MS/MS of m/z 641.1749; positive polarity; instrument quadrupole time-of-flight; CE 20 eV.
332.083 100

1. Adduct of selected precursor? [2M+Na]+
2. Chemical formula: C14H13F2N3O3
3. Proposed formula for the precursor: C28H26F4N6NaO6+
